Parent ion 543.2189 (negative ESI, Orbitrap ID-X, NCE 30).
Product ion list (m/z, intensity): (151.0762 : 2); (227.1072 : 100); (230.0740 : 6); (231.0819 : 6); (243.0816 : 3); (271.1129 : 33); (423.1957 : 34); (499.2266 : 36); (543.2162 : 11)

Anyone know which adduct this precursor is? [M-H]-. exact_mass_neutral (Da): 544.2261. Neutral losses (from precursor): CO2 (carbon dioxide) to 499.2266. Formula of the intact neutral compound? C33H33FO6. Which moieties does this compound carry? carboxylic acid; phenol; benzene ring; aryl fluoride. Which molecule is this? Etalocib. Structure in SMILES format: CCCc1c(OCCCOc2cc(O)c(-c3ccc(F)cc3)cc2CC)cccc1Oc1ccccc1C(=O)O.
